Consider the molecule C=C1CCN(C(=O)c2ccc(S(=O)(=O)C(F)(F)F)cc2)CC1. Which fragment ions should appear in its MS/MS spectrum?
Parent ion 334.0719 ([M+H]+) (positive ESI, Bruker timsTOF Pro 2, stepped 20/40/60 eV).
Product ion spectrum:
m/z: 76.0309 81.0701 104.0259 201.1154 236.9836 334.0729
rel. int.: 151 119 1000 304 699 946
ion: [C6H4+] [C6H9+] [C7H4O+] [C13H15NO+] [C8H4F3O3S+] [C14H15F3NO3S+]
Collision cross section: 173.6
